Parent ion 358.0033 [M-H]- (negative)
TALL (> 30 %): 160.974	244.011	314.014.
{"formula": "C11H12F3NO5S2", "precursor_ion": "C11H11F3NO5S2-", "fragments": "314.014 C10H11F3NO3S2-; 244.011 C9H10NO3S2-; 160.974 C5H5O2S2-", "rdbe": "5", "smiles": "Cc1csc(C(=O)O)c1S(=O)(=O)N1CCC(O)(C(F)(F)F)C1", "instrument": "Orbitrap ID-X", "collision_energy": "NCE 15%"}
